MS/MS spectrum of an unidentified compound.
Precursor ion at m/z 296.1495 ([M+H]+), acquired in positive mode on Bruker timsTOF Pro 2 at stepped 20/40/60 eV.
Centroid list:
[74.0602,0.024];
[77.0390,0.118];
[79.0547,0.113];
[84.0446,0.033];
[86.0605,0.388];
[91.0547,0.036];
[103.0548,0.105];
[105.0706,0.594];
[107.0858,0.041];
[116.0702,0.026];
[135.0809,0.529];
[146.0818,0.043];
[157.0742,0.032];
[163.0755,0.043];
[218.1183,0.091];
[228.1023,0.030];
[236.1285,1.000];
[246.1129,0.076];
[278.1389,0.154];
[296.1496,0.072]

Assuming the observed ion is [M+H]+, M is 296.1495 - 1.0073 = 295.1422 Da.
Searched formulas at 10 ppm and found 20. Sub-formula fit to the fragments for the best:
C15H21NO5 +0.8 ppm, 97%
C13H18FN5O2 -7.6 ppm, 93%
C11H17N7O3 +9.9 ppm, 90%
Record: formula C15H21NO5; mass accuracy +0.8 ppm; RDBE 6; chosen by fragment support.
Explaining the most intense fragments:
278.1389 C15H20NO4+, loss of water (H2O)
236.1285 C13H18NO3+, loss of C2H4O2
218.1183 C13H16NO2+, loss of C2H6O3
135.0809 C9H11O+, loss of C6H11NO4
105.0706 C8H9+, loss of C7H13NO5
103.0548 C8H7+, loss of C7H15NO5
86.0605 C4H8NO+, loss of C11H14O4
79.0547 C6H7+, loss of C9H15NO5
77.0390 C6H5+, loss of C9H17NO5; phenyl
Fragment-to-structure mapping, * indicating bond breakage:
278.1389 *C(C)(CNC(=O)COc1cc(C)ccc1C)C(=O)OC
236.1285 *C(C)(O)CNC(=O)COc1cc(C)ccc1C
218.1183 *C(*)(C)CNC(=O)COc1cc(C)ccc1C
135.0809 *COc1cc(C)ccc1C
The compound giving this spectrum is methyl 3-[2-(2,5-dimethylphenoxy)acetamido]-2-hydroxy-2-methylpropanoate, C15H21NO5, SMILES C(Oc1cc(C)ccc1C)C(=O)NCC(C)(O)C(=O)OC.
